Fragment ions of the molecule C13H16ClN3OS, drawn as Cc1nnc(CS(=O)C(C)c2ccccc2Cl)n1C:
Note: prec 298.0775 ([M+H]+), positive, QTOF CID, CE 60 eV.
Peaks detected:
142.0436;0.03 C5H8N3S+
112.0774;0.02
111.0795;1.00
110.0715;0.03 C5H8N3+
103.0548;0.08 C8H7+
96.0558;0.06 C4H6N3+
77.0385;0.07 C6H5+
Ion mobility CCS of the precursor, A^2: 159.7
